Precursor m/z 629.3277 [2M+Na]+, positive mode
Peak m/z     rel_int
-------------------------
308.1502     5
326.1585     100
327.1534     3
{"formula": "C15H21N5O2", "instrument": "Bruker timsTOF Pro 2", "collision_energy": "40 eV", "ccs": "236.0"}
